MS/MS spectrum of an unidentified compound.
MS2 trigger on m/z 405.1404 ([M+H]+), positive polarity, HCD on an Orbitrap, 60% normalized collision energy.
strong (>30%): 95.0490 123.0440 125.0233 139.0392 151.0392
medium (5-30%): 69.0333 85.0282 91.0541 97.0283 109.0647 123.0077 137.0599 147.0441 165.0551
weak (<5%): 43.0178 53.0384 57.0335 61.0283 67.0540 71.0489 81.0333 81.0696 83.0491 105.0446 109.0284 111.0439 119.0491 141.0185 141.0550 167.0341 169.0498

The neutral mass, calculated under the [M+H]+ assumption, is 405.1404 - 1.0073 = 404.1331 Da.
Neutral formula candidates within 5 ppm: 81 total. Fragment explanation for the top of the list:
C18H20N4O7 -0.2 ppm, 100%
C13H21ClN8O5 +1.9 ppm, 100%
C17H24O11 +3.1 ppm, 99%
Coverage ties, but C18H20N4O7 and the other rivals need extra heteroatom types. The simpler C17H24O11 is right (+3.1 ppm; RDBE 6).
Key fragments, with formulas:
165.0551 C9H9O3+, loss of C8H16O8
151.0392 C8H7O3+, loss of C9H18O8
139.0392 C7H7O3+, loss of C10H18O8
125.0233 C6H5O3+, loss of C11H20O8
123.0440 C7H7O2+, loss of C10H18O9
95.0490 C6H7O+, loss of C11H18O10
85.0282 C4H5O2+, loss of C13H20O9
Cleavage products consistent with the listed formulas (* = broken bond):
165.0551 *C1=COC(*)C2C(C)CC(=O)C12O
85.0282 *C=C(*)C(=O)OC
Identify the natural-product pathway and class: Terpenoids; Monoterpenoids; Iridoids monoterpenoids
Answer: Hastatoside; C17H24O11; COC(=O)C1=COC(OC2OC(CO)C(O)C(O)C2O)C2C(C)CC(=O)C12O
